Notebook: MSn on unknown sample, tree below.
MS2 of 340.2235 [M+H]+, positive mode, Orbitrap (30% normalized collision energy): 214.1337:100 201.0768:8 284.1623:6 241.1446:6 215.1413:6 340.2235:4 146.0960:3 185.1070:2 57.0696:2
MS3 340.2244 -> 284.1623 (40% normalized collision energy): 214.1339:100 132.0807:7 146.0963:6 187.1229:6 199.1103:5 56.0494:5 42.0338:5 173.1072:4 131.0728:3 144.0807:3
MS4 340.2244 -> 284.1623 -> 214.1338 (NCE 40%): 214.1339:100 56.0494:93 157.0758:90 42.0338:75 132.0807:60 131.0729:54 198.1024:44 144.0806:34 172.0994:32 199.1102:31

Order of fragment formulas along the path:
C18H26N7+ -(C4H8)-> C14H18N7+ -(CH2N4)-> C13H16N3+
Best-fit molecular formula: C18H25N7
Translate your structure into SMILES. Cc1ccc(C)c(-n2ncc(NCc3nnnn3C(C)(C)C)c2C)c1
Identity: N-[(1-tert-butyl-1H-1,2,3,4-tetrazol-5-yl)methyl]-1-(2,5-dimethylphenyl)-5-methyl-1H-pyrazol-4-amine
